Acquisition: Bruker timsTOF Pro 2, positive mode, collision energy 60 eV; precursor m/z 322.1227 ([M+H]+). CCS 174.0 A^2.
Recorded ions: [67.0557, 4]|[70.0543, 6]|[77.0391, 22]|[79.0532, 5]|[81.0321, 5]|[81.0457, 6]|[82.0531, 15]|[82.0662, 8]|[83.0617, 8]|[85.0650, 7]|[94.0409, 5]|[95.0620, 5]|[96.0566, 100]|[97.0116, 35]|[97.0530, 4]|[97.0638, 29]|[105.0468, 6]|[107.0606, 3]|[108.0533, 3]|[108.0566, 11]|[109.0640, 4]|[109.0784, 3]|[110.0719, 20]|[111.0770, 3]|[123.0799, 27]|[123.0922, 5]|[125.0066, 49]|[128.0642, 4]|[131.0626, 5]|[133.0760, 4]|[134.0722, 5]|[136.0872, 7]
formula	C15H19N3O3S
groups	aniline nitrogen, sulfonamide, benzene ring, pyrazole
smiles	Cc1c(NS(=O)(=O)c2ccccc2)cnn1C1CCOCC1
